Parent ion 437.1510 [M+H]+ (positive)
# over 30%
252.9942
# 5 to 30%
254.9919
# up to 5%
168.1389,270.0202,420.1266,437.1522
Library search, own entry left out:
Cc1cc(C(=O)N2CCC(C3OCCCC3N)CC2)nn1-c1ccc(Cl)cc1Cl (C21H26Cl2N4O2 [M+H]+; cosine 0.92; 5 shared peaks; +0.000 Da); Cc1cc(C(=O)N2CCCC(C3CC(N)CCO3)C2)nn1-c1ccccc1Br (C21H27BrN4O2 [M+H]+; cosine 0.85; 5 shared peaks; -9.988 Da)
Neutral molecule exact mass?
436.1433
Based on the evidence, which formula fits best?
C21H26Cl2N4O2
Identify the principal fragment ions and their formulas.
270.0202 C11H10Cl2N3O+; 252.9942 C11H7Cl2N2O+; 168.1389 C10H18NO+
Groups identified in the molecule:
amide, primary amine, benzene ring, piperidine, pyrazole, aryl chloride
Molecular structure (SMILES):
C1CN(C(=O)c2cc(C)n(-c3ccc(Cl)c(Cl)c3)n2)CCC1C1OCCCC1N
Which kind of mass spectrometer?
Bruker timsTOF Pro 2
CE:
40 eV
CCS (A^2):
212.2
